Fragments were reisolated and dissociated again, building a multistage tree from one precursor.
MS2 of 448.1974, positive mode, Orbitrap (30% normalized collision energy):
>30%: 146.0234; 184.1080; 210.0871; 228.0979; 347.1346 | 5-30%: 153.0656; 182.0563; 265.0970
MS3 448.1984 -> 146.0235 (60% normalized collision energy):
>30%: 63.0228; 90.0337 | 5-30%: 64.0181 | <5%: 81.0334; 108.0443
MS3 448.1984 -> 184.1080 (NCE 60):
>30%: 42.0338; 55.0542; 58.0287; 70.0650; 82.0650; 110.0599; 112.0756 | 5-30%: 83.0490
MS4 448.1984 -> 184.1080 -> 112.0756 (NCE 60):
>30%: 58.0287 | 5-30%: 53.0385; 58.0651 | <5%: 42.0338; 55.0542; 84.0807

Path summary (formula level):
C24H26N5O4+ -(C16H22N4O2)-> C8H4NO2+
C24H26N5O4+ -(C16H12N2O2)-> C8H14N3O2+ -(C2H4N2O)-> C6H10NO+
{"adduct": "[M+H]+", "formula": "C24H25N5O4", "smiles": "CN1C(=O)NC2(CCN(C(=O)Nc3cccc(C(=O)N4CCc5ccccc54)c3)CC2)C1=O"}
